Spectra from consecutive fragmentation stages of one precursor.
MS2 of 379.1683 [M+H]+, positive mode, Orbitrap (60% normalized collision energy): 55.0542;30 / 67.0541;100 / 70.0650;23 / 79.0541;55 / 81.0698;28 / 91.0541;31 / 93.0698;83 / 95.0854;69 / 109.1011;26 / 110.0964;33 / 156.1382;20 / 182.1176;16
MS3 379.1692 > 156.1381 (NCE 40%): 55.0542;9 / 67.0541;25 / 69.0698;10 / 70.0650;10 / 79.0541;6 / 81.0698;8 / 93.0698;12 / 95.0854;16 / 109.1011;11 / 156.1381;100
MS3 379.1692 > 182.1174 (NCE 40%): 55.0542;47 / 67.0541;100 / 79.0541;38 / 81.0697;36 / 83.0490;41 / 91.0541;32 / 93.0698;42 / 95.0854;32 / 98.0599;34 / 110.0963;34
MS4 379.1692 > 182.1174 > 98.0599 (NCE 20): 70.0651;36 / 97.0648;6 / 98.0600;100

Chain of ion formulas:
C19H27N2O4S+ -(C10H9NO3S)-> C9H18NO+
C19H27N2O4S+ -(C9H11NO2S)-> C10H16NO2+ -(C5H8O)-> C5H8NO+
Suggest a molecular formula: C19H26N2O4S
Write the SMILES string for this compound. CSc1cc2c(cc1NC(=O)N1CCC(C3CCOCC3)C1)OCCO2
